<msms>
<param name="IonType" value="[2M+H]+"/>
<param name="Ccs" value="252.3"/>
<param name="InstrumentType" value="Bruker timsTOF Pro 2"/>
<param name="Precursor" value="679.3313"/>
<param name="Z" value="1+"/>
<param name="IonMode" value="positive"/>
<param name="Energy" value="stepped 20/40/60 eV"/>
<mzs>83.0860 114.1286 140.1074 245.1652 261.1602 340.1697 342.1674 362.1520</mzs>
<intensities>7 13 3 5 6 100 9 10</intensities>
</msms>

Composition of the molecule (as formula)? C16H25N3O3S. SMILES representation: CNS(=O)(=O)c1ccc(CNC(=O)N(C)CC2CCCC2)cc1.
